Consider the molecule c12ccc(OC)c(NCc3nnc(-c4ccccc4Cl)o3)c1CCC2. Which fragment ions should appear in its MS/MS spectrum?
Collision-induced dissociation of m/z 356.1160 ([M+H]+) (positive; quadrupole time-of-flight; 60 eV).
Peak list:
160.0763 100 C10H10NO+
161.0836 81
146.0604 61 C9H8NO+
145.0888 33 C10H11N+
144.0812 32 C10H10N+
148.0764 22 C9H10NO+
176.1074 16 C11H14NO+
120.0811 15 C8H10N+
CCS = 186.4
